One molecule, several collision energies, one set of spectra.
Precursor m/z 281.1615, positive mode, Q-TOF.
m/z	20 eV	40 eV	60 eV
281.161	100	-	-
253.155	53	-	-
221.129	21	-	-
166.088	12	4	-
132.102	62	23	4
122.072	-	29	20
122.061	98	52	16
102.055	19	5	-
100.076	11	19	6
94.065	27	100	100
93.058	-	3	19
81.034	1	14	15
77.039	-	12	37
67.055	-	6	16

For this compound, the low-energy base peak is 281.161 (C13H21N4O3+) and the high-energy base peak is 94.065 (C6H8N+).
Ion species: [M+H]+
Give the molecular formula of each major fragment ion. 166.088 C9H12NO2+, 132.102 C6H14NO2+, 122.072 C6H8N3+, 122.061 C7H8NO+, 102.055 C4H8NO2+, 100.076 C5H10NO+, 94.065 C6H8N+, 93.058 C6H7N+
Q: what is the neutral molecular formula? C13H20N4O3
SMILES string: COCC1CN(C(=O)C2CCCc3[nH]nnc32)CCO1
